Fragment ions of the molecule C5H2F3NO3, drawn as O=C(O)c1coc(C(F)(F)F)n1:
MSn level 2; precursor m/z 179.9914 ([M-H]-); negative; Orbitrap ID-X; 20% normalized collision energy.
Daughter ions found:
#mass | rel. int. | assignment
65.9980 | 10.6 | C3NO-
68.9952 | 26.3 | CF3-
108.9901 | 2.7 | 
136.0007 | 100.0 | 
